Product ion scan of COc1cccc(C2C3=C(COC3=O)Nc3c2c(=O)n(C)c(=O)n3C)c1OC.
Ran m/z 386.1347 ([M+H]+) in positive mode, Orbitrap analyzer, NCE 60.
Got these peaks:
136.0393 9 C7H6NO2+
163.0502 11 C8H7N2O2+
164.0343 15
191.0450 100 C9H7N2O3+
248.0665 14 C11H10N3O4+
